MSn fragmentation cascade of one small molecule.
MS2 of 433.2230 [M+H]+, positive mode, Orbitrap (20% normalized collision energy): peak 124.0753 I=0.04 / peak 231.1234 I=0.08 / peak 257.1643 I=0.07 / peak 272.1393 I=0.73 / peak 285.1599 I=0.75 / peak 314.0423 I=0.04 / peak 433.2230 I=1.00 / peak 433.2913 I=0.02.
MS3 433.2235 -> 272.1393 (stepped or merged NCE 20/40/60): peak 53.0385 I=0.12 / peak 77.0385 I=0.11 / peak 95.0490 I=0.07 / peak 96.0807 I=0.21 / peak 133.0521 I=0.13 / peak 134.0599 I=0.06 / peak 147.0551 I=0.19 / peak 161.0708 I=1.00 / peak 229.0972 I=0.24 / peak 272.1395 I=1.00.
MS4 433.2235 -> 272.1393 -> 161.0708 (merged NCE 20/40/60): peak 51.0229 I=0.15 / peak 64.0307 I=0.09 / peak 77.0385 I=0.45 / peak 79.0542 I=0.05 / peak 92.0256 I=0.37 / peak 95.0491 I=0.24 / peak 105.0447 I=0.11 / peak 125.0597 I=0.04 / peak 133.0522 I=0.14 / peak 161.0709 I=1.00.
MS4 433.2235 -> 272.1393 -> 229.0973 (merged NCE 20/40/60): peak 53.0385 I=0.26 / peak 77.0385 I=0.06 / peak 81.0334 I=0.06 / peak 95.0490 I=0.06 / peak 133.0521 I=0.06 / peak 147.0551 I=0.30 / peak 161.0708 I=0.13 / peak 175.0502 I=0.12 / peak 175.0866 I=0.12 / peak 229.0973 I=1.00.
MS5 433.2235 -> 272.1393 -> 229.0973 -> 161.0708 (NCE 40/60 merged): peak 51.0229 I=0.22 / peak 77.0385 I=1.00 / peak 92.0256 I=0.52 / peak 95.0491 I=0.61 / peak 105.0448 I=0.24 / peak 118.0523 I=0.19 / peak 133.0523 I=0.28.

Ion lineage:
C25H29N4O3+ -(C10H11NO)-> C15H18N3O2+ -(C6H9NO)-> C9H9N2O+
C25H29N4O3+ -(C10H11NO)-> C15H18N3O2+ -(C2H5N)-> C13H13N2O2+ -(C4H4O)-> C9H9N2O+
Empirical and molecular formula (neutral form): C25H28N4O3. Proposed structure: COc1ccc(-c2noc(C3CCN(CC(=O)Nc4ccc5c(c4)CCC5)CC3)n2)cc1.
